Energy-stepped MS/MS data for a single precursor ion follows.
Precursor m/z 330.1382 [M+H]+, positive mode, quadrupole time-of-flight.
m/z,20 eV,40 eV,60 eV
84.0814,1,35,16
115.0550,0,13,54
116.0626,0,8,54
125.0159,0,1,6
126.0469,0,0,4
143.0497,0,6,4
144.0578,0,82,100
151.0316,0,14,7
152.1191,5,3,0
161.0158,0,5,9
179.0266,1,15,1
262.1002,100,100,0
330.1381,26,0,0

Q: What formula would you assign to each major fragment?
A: 262.1002 C15H17ClNO+, 179.0266 C10H8ClO+, 151.0316 C9H8Cl+, 116.0626 C9H8+, 115.0550 C9H7+, 84.0814 C5H10N+
Q: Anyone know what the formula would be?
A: C18H20ClN3O
Q: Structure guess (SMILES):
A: O=C(C1CC1c1cccc(Cl)c1)N1CCCC1Cn1cccn1
